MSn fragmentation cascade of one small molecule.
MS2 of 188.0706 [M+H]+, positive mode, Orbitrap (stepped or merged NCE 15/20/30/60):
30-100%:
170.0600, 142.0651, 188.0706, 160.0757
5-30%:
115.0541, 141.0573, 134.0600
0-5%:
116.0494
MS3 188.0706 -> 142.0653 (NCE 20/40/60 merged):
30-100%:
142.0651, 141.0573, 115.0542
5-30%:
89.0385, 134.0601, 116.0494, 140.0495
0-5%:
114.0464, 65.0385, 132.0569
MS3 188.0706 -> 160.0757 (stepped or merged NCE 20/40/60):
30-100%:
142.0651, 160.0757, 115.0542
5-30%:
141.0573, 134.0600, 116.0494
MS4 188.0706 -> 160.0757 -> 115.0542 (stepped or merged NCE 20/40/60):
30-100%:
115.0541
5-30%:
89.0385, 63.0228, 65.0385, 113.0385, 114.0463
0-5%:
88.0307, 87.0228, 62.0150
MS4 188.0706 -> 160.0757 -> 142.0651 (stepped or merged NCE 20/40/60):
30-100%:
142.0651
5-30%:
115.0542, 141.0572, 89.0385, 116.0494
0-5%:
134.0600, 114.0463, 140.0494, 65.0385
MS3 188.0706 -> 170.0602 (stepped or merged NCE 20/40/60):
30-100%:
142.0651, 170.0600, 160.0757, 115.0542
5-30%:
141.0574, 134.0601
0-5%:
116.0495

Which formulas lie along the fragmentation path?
C11H10NO2+ -(CH2O2)-> C10H8N+
C11H10NO2+ -(CO)-> C10H10NO+ -(CH3NO)-> C9H7+
C11H10NO2+ -(CO)-> C10H10NO+ -(H2O)-> C10H8N+
C11H10NO2+ -(H2O)-> C11H8NO+
Elemental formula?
C11H9NO2
Candidate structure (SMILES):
O=C(O)Cc1cccc2cccnc12
Which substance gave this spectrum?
Quinolin-8-yl-acetic acid
